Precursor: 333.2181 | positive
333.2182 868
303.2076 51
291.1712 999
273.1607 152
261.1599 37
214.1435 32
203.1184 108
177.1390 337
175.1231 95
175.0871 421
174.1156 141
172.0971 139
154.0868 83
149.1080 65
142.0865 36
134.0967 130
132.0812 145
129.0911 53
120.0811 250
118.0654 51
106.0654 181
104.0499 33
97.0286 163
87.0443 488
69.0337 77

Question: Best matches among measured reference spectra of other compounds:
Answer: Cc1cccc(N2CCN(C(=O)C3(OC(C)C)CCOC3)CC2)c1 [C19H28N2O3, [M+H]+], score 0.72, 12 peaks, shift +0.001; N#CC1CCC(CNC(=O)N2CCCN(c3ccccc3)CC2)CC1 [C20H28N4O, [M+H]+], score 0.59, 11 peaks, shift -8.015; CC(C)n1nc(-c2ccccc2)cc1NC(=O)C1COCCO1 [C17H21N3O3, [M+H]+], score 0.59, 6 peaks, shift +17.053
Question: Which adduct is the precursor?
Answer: [M+H]+
Question: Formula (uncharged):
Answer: C19H28N2O3
Question: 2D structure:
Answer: CC(C)OC1(C(=O)N2CCCN(c3ccccc3)CC2)CCOC1
Question: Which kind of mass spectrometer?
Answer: Bruker timsTOF Pro 2
Question: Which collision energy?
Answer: 20/40/60 eV combined
Question: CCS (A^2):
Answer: 175.8
